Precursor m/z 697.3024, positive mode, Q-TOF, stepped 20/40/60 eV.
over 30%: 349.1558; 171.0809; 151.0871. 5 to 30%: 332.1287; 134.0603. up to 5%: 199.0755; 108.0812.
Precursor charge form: [2M+H]+. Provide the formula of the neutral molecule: C21H20N2O3. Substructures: amide, methoxy, benzene ring. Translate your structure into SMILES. COc1ccc2cccc(CC(=O)Nc3ccc(C(N)=O)c(C)c3)c2c1.
